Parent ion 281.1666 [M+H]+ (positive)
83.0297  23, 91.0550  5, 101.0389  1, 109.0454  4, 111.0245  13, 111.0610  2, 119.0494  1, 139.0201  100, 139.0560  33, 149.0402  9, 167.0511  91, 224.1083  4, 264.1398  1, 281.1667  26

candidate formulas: C8H21FN8S (-0.2 ppm), C15H21FN2O2 (+2.2 ppm), C10H24N4O3S (+8.6 ppm); 13 CHNOPSFCl formulas within 10 ppm
formula: C15H21FN2O2
fragments: 167.0511 C9H8FO2+, 139.0560 C8H8FO+, 139.0201 C7H4FO2+
groups: amide, secondary amine, benzene ring, piperazine, aryl fluoride
smiles: CCOc1c(F)cccc1C(=O)N1CC(C)NC(C)C1
instrument: Bruker timsTOF Pro 2
collision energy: 20/40/60 eV combined
ccs: 162.0
